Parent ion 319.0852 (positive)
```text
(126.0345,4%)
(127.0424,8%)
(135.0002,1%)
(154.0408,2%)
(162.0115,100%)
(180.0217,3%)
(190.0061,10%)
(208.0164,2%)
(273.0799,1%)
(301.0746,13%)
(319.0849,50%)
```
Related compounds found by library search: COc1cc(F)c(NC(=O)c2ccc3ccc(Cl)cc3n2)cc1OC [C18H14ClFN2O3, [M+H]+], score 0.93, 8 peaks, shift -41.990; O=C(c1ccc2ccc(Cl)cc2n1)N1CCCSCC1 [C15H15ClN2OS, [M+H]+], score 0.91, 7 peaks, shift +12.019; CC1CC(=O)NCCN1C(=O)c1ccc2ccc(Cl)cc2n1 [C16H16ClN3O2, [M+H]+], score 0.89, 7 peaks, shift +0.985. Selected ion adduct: [M+H]+. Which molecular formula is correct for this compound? C16H15ClN2O3. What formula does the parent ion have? C16H16ClN2O3+. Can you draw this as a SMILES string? C1CCN(C(=O)c2ccc3ccc(Cl)cc3n2)CC1C(=O)O. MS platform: Bruker timsTOF Pro 2. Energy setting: 20/40/60 eV combined. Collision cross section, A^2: 170.3.
